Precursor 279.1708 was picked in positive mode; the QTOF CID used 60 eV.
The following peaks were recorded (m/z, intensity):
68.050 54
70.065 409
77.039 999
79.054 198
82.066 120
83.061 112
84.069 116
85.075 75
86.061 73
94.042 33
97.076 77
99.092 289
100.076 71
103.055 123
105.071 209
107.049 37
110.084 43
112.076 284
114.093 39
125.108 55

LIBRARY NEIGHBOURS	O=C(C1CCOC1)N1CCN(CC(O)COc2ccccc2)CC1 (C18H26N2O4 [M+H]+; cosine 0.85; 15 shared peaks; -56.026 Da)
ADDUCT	[M+H]+
FORMULA	C15H22N2O3
DIAGNOSTIC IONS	77.039 = phenyl
RDBE	6
NAME	1-[4-(2-hydroxy-3-phenoxypropyl)piperazin-1-yl]ethan-1-one
SMILES	CC(=O)N1CCN(CC(O)COc2ccccc2)CC1
